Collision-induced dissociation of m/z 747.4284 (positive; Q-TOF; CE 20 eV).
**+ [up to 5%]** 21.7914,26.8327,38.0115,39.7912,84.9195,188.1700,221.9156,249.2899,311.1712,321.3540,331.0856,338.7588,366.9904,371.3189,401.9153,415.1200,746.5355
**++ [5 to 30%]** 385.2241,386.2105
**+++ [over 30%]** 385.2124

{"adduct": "[2M+Na]+", "neutral_mass": "362.2206", "formula": "C20H30N2O4", "groups": "carboxylic acid; amide; tertiary amine; benzene ring; morpholine", "smiles": "C(=O)(O)CCC(C)(C)NC(=O)c1ccc(CN2CC(C)OC(C)C2)cc1", "name": "4-({4-[(2,6-dimethylmorpholin-4-yl)methyl]phenyl}formamido)-4-methylpentanoic acid"}
